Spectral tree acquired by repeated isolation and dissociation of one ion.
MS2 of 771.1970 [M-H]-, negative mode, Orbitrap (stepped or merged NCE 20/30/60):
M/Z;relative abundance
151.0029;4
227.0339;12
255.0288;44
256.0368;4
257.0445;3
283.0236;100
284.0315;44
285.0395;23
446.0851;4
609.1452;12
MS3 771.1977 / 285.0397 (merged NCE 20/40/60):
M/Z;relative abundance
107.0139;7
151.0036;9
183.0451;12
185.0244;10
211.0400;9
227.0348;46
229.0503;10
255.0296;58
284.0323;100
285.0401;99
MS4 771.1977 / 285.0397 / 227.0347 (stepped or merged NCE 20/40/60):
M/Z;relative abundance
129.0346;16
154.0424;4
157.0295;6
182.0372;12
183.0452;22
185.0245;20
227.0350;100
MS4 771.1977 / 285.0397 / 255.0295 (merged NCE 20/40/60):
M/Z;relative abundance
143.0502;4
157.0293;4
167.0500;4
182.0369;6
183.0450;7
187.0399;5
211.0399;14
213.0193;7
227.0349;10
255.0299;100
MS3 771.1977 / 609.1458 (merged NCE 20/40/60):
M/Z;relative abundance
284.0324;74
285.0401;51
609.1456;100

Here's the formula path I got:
C33H39O21-, minus C18H30O15 gives C15H9O6-, minus C2H2O2 gives C13H7O4-
C33H39O21-, minus C18H30O15 gives C15H9O6-, minus CH2O gives C14H7O5-
C33H39O21-, minus C6H10O5 gives C27H29O16-
Question: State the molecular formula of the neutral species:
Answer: C33H40O21
Question: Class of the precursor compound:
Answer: Phenylpropanoids and polyketides / Flavonoids
Question: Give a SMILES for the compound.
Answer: O=c1c(OC2OC(CO)C(O)C(O)C2OC2OC(CO)C(O)C(O)C2O)c(-c2ccc(O)cc2)oc2cc(OC3OC(CO)C(O)C(O)C3O)cc(O)c12
Question: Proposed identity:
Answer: Kaempferol 3-sophoroside-7-glucoside
Question: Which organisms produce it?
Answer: Equisetum ramosissimum, Crocus sativus, Brassica napus, Equisetum hyemale and others
